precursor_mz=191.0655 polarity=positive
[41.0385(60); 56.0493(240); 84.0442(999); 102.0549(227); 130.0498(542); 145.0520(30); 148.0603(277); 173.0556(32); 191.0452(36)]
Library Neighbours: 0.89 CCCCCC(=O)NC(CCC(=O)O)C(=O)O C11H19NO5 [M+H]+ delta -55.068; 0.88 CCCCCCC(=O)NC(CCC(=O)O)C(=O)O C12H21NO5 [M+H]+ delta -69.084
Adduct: [M+H]+
Neutral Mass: 190.0590
Formula: C6H10N2O5
Neutral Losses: CHNO (isocyanic acid) to 148.0603
Groups: carboxylic acid; urea
Name: Carglumic acid
Smiles: NC(=O)NC(CCC(=O)O)C(=O)O
Instrument: Orbitrap ID-X, MSn scans merged into one pseudo-MS2
Collision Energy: stepped or merged NCE 15/20/40/60
